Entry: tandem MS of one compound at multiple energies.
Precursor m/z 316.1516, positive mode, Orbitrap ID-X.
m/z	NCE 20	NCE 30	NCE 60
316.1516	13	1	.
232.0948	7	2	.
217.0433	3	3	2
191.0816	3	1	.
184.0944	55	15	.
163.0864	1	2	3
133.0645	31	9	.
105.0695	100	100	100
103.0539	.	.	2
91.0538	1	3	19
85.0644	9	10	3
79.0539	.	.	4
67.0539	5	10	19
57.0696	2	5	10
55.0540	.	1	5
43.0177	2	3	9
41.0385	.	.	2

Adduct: [M+H]+
Fragments: 184.0944 C7H13F3NO+; 133.0645 C9H9O+; 105.0695 C8H9+; 91.0538 C7H7+; 85.0644 C5H9O+; 67.0539 C5H7+; 57.0696 C4H9+
Formula: C16H20F3NO2
Smiles: O=C(CCc1ccccc1)N(CC(F)(F)F)C1CCOCC1
